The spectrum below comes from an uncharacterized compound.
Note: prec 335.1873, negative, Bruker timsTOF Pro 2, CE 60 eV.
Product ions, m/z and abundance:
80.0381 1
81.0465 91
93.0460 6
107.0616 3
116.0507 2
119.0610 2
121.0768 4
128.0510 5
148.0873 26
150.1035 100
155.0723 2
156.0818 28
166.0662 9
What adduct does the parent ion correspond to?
[M-H]-
Ion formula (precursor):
C20H23N4O-
Calculated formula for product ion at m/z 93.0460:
C5H5N2-
Which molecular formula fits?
C20H24N4O
Name:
4-(1H-indol-3-yl)-1-[3-(1H-pyrazol-5-yl)piperidin-1-yl]butan-1-one
Putative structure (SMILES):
O=C(CCCc1c[nH]c2ccccc12)N1CCCC(c2ccn[nH]2)C1
